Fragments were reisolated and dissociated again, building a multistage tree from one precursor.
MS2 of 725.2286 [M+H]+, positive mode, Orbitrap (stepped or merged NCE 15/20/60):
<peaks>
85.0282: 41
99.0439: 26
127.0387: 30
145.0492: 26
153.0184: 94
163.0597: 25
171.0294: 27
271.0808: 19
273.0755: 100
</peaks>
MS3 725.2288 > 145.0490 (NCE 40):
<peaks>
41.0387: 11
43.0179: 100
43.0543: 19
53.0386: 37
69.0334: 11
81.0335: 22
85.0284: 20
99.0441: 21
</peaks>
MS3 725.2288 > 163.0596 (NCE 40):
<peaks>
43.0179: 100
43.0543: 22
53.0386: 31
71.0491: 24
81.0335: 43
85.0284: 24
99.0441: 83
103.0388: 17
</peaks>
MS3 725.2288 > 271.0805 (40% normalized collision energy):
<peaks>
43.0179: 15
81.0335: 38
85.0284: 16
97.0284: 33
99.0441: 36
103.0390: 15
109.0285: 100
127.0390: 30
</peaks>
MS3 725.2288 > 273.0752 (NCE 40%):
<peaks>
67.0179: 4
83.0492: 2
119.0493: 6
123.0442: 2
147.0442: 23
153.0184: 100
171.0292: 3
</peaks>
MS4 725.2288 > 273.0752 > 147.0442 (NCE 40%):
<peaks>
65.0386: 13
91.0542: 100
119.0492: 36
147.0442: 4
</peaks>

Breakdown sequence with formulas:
C33H41O18+ -(C27H32O14)-> C6H9O4+
C33H41O18+ -(C27H30O13)-> C6H11O5+
C33H41O18+ -(C21H26O11)-> C12H15O7+
C33H41O18+ -(C18H28O13)-> C15H13O5+ -(C6H6O3)-> C9H7O2+
Q: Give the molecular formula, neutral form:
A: C33H40O18
Q: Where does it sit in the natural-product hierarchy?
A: Shikimates and Phenylpropanoids; Flavonoids; Flavanones
Q: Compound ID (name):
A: Melitidin
Q: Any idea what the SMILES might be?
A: CC1OC(OC2C(Oc3cc(O)c4c(c3)OC(c3ccc(O)cc3)CC4=O)OC(COC(=O)CC(C)(O)CC(=O)O)C(O)C2O)C(O)C(O)C1O
Q: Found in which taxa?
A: Citrus reticulata, Citrus deliciosa
